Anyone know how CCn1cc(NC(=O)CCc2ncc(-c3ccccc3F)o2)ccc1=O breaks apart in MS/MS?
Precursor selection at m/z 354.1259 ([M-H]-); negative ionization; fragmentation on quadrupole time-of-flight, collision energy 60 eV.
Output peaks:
mz;RA;assignment
131.0375;1.00;
170.0616;0.96;C11H8NO-
108.0332;0.91;C5H4N2O-
144.0457;0.82;C9H6NO-
168.0456;0.31;C11H6NO-
135.0203;0.28;C6H3N2O2-
95.0307;0.21;C6H4F-
75.0235;0.11;C6H3-
Collision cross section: 185.9
